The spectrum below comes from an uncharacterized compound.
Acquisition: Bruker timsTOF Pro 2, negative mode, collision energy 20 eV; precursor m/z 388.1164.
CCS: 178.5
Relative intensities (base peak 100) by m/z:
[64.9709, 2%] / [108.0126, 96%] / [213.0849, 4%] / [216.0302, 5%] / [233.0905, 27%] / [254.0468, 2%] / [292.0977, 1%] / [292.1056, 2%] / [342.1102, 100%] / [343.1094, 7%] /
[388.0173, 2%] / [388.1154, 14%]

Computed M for [M+HCOO]-: 388.1164 - 44.9982 = 343.1182
The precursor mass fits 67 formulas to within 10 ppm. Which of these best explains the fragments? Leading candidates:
C10H14F5N7O +0.6 ppm, 99%
C12H20F3N3O3S +1.3 ppm, 98%
C18H21N3S2 +1.5 ppm, 99%
C10H17N9O3S +2.0 ppm, 100%
C10H17F4N7S -5.9 ppm, 100%
C12H20F3N3O3S and C10H17N9O3S tie on the fragments. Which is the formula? C12H20F3N3O3S (+1.3 ppm, RDBE 3).
Identify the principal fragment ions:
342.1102 C12H19F3N3O3S-, loss of formic acid from the adduct (CH2O2)
233.0905 C10H12F3N2O-, loss of C3H9NO4S
213.0849 C10H11F2N2O-, loss of C3H10FNO4S
108.0126 C2H6NO2S-, loss of C11H15F3N2O3
Cleavage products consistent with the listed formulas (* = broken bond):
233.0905 *C1CN(C(=O)NC2CCC2)CC1C(F)(F)F
108.0126 *S(=O)(=O)N(C)C
Hence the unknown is CN(C)S(=O)(=O)C1CN(C(=O)NC2CCC2)CC1C(F)(F)F, corresponding to C12H20F3N3O3S.
